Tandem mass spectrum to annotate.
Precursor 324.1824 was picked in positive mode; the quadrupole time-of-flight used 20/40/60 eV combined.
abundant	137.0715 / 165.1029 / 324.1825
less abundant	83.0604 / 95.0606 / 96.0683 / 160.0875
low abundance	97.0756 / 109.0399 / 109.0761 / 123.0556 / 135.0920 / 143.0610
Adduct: [M+H]+. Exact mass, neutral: 323.1746. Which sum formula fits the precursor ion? C18H22N5O+. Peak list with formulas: 165.1029 C9H13N2O+, 160.0875 C9H10N3+, 137.0715 C7H9N2O+, 95.0606 C5H7N2+, 83.0604 C4H7N2+. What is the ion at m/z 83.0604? C4H7N2+. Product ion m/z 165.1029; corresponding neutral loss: C9H9N3. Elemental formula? C18H21N5O. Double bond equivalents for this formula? 11. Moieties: aniline nitrogen, benzene ring, imidazole, pyrimidine. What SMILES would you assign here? Cc1cccc2c(NC3CCCOC3c3nccn3C)ncnc12.
